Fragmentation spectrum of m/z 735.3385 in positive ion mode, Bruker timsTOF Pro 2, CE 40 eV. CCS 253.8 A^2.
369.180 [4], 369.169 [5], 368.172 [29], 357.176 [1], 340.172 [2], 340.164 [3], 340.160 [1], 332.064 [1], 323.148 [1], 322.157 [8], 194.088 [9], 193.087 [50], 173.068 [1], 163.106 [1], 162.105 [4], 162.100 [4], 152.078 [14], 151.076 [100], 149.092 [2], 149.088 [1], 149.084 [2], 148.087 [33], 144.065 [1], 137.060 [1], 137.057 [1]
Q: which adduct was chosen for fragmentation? [2M+H]+. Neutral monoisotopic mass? 367.1644. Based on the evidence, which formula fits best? C19H21N5O3. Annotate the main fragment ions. 368.172 C19H22N5O3+, 193.087 C11H13O3+, 151.076 C9H11O2+. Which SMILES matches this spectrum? Cc1ccc(-n2cnnn2)cc1NC(=O)CCc1ccc(OC)c(OC)c1.
